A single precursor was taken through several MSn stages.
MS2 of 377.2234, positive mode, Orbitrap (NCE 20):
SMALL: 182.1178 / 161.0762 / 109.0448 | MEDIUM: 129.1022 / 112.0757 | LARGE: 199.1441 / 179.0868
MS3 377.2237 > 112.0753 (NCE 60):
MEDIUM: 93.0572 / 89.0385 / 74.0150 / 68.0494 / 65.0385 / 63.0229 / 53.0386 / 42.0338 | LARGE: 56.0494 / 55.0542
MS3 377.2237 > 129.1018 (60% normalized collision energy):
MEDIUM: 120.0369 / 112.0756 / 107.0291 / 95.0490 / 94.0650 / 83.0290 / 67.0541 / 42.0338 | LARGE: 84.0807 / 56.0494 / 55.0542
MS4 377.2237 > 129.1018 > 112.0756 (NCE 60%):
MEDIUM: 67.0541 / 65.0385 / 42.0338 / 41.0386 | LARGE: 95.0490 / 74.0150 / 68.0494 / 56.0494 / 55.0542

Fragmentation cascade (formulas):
C21H30FN2O3+ -(C15H20FNO2)-> C6H10NO+
C21H30FN2O3+ -(C15H17FO2)-> C6H13N2O+ -(H3N)-> C6H10NO+
Question: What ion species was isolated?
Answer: [M+H]+
Question: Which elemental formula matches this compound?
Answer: C21H29FN2O3
Question: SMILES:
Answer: CC(C)C(=O)N1CCC(C(=O)NC2(c3ccc(F)cc3)CCOCC2)CC1
